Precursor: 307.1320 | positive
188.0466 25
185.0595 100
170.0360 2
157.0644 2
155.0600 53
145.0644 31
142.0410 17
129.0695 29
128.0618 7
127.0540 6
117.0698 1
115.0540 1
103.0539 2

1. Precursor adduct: [M+H]+
2. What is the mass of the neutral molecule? 306.1256
3. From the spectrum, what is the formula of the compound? C20H18O3
4. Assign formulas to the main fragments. 188.0466 C11H8O3+, 185.0595 C12H9O2+, 145.0644 C10H9O+, 142.0410 C10H6O+, 129.0695 C10H9+
5. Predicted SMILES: COc1cc2ccccc2cc1C(=O)Oc1ccc(C)c(C)c1
6. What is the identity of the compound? 3,4-dimethylphenyl 3-methoxy-2-naphthoate
7. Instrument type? Orbitrap ID-X
8. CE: NCE 60%
